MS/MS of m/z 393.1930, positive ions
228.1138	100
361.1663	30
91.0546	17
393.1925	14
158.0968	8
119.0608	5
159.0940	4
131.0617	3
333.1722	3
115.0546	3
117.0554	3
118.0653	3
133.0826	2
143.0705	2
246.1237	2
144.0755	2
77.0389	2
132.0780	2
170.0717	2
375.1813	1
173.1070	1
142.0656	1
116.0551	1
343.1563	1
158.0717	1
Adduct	[M+H]+
Formula	C22H24N4O3
Diagnostic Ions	91.0546 = benzyl/tropylium
Rdbe	13
Smiles	COC(=O)Cc1ccccc1NC(=O)c1nc(C)n(-c2ccccc2C(C)C)n1
Instrument	Bruker timsTOF Pro 2
Collision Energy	stepped 20/40/60 eV
Ccs	196.0
